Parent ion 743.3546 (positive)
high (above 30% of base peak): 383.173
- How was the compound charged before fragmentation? [2M+Na]+
- Mass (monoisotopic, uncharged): 360.1838
- Predicted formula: C23H24N2O2
- Elemental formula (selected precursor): C46H48N4NaO4+
- Identify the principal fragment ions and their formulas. 383.173 C23H24N2NaO2+
- Rings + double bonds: 13
- Instrument: Bruker timsTOF Pro 2
- Collision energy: 60 eV
- Collision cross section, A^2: 273.2
